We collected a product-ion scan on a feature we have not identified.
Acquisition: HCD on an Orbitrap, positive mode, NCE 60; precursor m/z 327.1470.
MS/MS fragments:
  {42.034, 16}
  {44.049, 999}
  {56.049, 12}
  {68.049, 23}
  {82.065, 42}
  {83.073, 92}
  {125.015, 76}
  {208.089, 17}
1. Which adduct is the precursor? [M+H]+
2. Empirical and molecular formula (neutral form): C16H23ClN2O3
3. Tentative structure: COC(=O)NCCOC(c1cccc(Cl)c1)C1CCCNC1
